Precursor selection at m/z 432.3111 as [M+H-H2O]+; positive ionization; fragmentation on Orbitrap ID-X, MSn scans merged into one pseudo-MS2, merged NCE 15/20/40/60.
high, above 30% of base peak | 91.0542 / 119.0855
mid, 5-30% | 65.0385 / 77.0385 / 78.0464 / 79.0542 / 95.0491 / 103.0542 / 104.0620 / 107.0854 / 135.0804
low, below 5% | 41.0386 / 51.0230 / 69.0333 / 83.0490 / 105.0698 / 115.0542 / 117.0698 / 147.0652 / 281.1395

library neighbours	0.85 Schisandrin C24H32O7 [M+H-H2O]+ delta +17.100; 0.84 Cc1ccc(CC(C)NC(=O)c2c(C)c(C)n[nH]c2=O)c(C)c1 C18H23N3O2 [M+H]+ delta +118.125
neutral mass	449.3141
candidate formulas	C26H43NO5 (+0.6 ppm), C27H39N5O (-2.4 ppm), C20H44N5O4P (+2.9 ppm), C24H48FNOS2 (-3.9 ppm); 15 CHNOPSFCl formulas within 5 ppm
formula	C26H43NO5
class	Steroids and steroid derivatives / Bile acids, alcohols and derivatives
smiles	C1(C(C)CCC(=O)NCC(=O)O)CCC2C3CCC4CC(O)CCC4(C)C3CC(O)C12C
name	Glycodeoxycholic acid
